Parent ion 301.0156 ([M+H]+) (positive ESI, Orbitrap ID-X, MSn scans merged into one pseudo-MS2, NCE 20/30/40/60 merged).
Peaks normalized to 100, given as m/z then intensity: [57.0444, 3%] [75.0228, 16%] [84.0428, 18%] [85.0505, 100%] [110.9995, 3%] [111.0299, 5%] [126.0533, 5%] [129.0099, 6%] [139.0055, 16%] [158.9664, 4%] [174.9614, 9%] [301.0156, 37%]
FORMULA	C10H9ClN4O3S
SMILES	O=C(CS(=O)(=O)c1ccc(Cl)cc1)Nc1ncn[nH]1
